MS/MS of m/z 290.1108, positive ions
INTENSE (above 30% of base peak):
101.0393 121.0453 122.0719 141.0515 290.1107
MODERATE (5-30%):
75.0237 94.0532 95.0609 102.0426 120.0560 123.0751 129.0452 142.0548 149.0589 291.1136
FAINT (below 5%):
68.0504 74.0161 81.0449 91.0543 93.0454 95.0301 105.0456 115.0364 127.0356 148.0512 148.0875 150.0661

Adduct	[M+H]+
Neutral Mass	289.1027
Formula	C15H13F2N3O
Precursor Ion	C15H14F2N3O+
Fragments	141.0515 C8H7F2+; 121.0453 C8H6F+; 120.0560 C6H6N3+
Smiles	CC(C(=O)N1Cc2cncnc2C1)c1ccc(F)cc1F
Instrument	Bruker timsTOF Pro 2
Collision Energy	20/40/60 eV combined
Ccs	174.2
